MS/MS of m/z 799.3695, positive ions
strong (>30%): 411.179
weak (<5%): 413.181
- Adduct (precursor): [2M+Na]+
- What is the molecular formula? C23H24N4O2
- Parent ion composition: C46H48N8NaO4+
- Identify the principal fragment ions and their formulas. 411.179 C23H24N4NaO2+
- MS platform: Bruker timsTOF Pro 2
- Which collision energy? 20/40/60 eV combined
- CCS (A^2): 283.1
